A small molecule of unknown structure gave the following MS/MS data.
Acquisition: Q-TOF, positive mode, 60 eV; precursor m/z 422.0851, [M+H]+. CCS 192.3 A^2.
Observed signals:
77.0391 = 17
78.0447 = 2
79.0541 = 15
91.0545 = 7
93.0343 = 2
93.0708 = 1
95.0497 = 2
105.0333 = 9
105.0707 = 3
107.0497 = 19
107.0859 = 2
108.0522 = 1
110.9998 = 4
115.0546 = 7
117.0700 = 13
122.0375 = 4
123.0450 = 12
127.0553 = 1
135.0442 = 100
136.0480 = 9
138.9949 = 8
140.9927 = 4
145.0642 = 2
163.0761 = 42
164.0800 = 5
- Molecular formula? C20H20ClNO5S
- Putative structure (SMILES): c1ccc2c(c1CNC(=O)C1(S(=O)(=O)c3ccc(Cl)cc3)CC1)OCCCO2
